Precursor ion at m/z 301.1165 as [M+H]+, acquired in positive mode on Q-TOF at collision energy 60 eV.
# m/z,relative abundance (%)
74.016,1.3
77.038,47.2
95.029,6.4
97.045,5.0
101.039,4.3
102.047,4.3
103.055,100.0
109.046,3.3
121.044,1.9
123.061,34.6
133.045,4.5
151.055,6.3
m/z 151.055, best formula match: C9H8FO+
Formula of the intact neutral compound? C14H15F3N2O2
RDBE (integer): 7
Annotated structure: O=C(NC1CC(F)(F)C1)NC1CCOc2ccc(F)cc21
